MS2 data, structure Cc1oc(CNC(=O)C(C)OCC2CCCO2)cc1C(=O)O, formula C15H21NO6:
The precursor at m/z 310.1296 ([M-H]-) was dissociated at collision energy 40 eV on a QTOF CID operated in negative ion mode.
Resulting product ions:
81.022 16 C4H3NO-
96.045 13 C5H6NO-
108.045 3 C6H6NO-
110.060 100 C6H8NO-
122.061 2 C7H8NO-
138.055 9 C7H8NO2-
166.051 72 C8H8NO3-
180.064 3
